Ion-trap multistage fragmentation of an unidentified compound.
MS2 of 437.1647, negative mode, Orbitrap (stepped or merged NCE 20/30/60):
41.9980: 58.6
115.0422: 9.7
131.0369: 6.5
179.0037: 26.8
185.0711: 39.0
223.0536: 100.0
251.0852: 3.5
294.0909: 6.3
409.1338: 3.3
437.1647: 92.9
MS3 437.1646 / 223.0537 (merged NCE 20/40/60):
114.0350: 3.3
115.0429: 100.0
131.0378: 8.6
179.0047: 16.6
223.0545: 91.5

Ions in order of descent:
C23H25N4O3S-, minus C13H14N2O gives C10H11N2O2S-
ADDUCT: [M-H]-
FORMULA: C23H26N4O3S
SMILES: CCn1c(C(=O)NCCc2c[nH]c3ccccc23)cc2cc(S(=O)(=O)N(C)C)ccc21
NAME: 5-(DIMETHYLSULFAMOYL)-1-ETHYL-N-[2-(1H-INDOL-3-YL)ETHYL]-1H-INDOLE-2-CARBOXAMIDE
